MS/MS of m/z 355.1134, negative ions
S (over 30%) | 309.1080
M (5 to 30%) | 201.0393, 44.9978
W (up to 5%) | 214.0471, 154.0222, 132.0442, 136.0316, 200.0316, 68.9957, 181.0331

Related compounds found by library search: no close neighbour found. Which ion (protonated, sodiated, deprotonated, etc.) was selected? [M+HCOO]-. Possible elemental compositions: C13H13F3N6 (-0.6 ppm), C16H23O2PS (-1.4 ppm), C14H21ClF2O3 (+1.5 ppm), C10H14N8O4 (+4.5 ppm); 19 CHNOPSFCl formulas within 5 ppm. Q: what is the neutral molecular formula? C13H13F3N6. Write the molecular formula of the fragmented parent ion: C14H14F3N6O2-. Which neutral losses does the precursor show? CH2O2 (formic acid from the adduct) to 309.1080. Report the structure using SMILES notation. FC(F)(F)c1cc2c(NCCc3cnn(C)c3)nccn2n1. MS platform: Orbitrap ID-X, MSn scans merged into one pseudo-MS2. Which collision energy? merged NCE 15/20/40/60.
